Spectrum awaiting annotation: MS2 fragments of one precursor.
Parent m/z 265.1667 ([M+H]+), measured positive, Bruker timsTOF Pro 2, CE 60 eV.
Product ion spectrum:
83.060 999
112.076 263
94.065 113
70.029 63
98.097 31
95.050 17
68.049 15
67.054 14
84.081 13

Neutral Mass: 264.1586
Formula: C13H20N4O2
Rdbe: 6
Groups: amide, lactam, imidazole
Smiles: C1CC(C(N)=O)C(c2cncn2C)N(CCC)C1=O
Name: (2R,3R)-2-(1-methyl-1H-imidazol-5-yl)-6-oxo-1-propylpiperidine-3-carboxamide
